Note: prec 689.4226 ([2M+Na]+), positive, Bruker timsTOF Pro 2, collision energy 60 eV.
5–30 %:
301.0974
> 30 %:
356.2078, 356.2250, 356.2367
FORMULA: C17H27N5O2
